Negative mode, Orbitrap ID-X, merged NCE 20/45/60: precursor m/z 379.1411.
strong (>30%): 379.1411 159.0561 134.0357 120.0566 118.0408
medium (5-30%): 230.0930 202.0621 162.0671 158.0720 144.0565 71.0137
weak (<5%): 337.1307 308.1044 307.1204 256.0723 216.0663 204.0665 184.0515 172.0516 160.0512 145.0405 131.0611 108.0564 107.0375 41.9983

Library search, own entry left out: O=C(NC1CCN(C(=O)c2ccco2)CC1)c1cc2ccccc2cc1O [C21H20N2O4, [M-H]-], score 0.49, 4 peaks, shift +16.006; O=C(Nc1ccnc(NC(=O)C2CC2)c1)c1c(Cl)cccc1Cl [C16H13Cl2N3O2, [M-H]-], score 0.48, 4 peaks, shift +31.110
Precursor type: [M-H]-
Assigned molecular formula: C20H20N4O4
Precursor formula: C20H19N4O4-
Assign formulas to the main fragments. 162.0671 C8H8N3O-; 159.0561 C9H7N2O-; 134.0357 C6H4N3O-; 120.0566 C6H6N3-; 118.0408 C6H4N3-
What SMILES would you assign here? COc1ccccc1N1CC(C(=O)N2CCC(=O)Nc3ccncc32)CC1=O
Can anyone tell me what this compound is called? 1-(2-methoxyphenyl)-4-{2-oxo-1H,2H,3H,4H,5H-pyrido[3,4-b][1,4]diazepine-5-carbonyl}pyrrolidin-2-one
